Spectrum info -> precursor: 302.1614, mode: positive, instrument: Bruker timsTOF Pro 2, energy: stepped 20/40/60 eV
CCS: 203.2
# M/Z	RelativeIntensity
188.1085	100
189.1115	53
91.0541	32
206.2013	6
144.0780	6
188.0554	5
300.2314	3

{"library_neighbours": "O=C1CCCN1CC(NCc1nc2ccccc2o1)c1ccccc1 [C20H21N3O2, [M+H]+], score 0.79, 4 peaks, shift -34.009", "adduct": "[M+H]+", "candidate_formulas": "C15H19N5O2 (+0.8 ppm), C10H19F4N5O (+5.1 ppm), C14H24ClN3O2 (-5.3 ppm), C8H24FN7S2 (+7.5 ppm), C8H24N5O5P (+8.7 ppm); 23 CHNOPSFCl formulas within 10 ppm", "formula": "C15H19N5O2", "fragments": "188.1085 C12H14NO+", "smiles": "O=C(NCc1n[nH]c(=O)[nH]1)c1ccc(N2CCCCC2)cc1", "name": "N-[(5-oxo-4,5-dihydro-1H-1,2,4-triazol-3-yl)methyl]-4-(piperidin-1-yl)benzamide"}
